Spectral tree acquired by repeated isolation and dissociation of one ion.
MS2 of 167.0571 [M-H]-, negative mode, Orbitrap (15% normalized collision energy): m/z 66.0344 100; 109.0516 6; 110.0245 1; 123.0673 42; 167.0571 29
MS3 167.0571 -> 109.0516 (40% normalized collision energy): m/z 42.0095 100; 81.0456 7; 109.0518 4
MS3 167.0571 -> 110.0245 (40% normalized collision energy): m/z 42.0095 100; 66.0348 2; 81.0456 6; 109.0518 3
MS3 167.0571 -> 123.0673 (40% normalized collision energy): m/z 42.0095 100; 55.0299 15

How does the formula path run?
C6H7N4O2- -(C2H2O2)-> C4H5N4-
C6H7N4O2- -(CH3N3)-> C5H4NO2-
C6H7N4O2- -(CO2)-> C5H7N4-
Question: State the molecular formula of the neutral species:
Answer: C6H8N4O2
Question: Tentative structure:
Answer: O=C(O)Cn1nnnc1C1CC1
